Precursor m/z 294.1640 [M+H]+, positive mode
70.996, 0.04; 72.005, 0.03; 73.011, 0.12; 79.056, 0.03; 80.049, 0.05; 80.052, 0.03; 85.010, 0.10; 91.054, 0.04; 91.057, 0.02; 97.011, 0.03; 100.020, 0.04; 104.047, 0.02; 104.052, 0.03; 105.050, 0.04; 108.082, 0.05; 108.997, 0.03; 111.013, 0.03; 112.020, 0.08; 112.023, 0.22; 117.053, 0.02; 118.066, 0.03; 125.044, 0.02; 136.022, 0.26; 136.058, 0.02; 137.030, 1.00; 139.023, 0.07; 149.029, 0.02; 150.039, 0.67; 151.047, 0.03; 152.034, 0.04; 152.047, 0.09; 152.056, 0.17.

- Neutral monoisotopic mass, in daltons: 293.1562
- Formula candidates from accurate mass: C15H23N3OS (+1.8 ppm), C12H21F6N (-3.7 ppm), C11H23N3O6 (-6.7 ppm), C17H24ClNO (+7.1 ppm), C17H21F2NO (-8.2 ppm); 18 CHNOPSFCl formulas within 10 ppm
- Which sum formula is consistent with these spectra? C15H23N3OS
- Which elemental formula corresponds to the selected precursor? C15H24N3OS+
- Fragmentation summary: 150.039 C8H8NS+; 137.030 C7H7NS+; 136.022 C7H6NS+
- Identify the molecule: 1-[cyclopropyl(5-methyl-1,3-thiazol-2-yl)methyl]-3-(1-cyclopropylethyl)-3-methylurea
- Can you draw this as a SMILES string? O=C(NC(c1ncc(C)s1)C1CC1)N(C)C(C)C1CC1
- MS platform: Bruker timsTOF Pro 2
- Collision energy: 60 eV
- Collision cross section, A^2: 170.3
